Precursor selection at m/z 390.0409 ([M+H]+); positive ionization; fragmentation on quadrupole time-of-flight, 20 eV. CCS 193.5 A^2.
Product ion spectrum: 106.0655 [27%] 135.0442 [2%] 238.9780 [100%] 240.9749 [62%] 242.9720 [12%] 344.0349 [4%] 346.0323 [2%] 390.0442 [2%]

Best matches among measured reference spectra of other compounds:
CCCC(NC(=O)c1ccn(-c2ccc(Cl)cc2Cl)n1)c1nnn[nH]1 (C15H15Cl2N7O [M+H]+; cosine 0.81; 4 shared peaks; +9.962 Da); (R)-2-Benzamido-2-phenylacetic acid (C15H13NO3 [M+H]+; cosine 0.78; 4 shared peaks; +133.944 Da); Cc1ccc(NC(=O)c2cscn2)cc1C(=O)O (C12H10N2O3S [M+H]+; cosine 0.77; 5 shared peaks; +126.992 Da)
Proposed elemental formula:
C18H13Cl2N3O3
Label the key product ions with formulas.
344.0349 C17H12Cl2N3O+; 238.9780 C10H5Cl2N2O+; 106.0655 C7H8N+
Molecular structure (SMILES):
C(=O)(NC(C(=O)O)c1ccccc1)c1cnn(-c2ccc(Cl)cc2Cl)c1
Known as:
2-{[1-(2,4-dichlorophenyl)-1H-pyrazol-4-yl]formamido}-2-phenylacetic acid
